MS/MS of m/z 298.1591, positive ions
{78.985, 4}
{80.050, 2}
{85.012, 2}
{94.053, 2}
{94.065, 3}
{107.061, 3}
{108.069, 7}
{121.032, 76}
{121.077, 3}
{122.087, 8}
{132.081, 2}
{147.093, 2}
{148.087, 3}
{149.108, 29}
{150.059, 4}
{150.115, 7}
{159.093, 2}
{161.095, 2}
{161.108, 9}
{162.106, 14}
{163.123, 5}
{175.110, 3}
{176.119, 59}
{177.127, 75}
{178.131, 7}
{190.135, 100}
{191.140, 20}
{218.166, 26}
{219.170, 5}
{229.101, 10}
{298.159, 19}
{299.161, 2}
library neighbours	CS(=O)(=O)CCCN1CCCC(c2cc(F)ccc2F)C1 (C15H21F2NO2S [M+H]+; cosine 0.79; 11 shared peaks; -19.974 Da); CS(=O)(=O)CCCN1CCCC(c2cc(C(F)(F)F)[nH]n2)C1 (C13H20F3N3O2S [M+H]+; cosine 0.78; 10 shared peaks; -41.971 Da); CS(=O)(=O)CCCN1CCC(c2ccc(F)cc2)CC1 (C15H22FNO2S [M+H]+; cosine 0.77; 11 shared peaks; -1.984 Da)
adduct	[M+H]+
neutral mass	297.1511
formula	C14H23N3O2S
fragments	218.166 C13H20N3+; 190.135 C11H16N3+; 176.119 C10H14N3+; 163.123 C10H15N2+; 161.108 C10H13N2+; 149.108 C9H13N2+; 121.032 C4H9O2S+; 108.069 C6H8N2+
smiles	CC(C)c1ncc2c(n1)CN(CCCS(C)(=O)=O)CC2
instrument	Bruker timsTOF Pro 2
collision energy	40 eV
ccs	173.0
